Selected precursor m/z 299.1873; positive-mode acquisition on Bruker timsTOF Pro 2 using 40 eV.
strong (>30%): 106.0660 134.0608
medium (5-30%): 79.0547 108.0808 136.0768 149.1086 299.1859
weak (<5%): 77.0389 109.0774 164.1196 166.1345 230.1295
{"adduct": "[M+H]+", "formula": "C17H22N4O", "smiles": "Cc1ccc(C(=O)N2CCCC2c2c(C)n[nH]c2C)c(C)n1"}
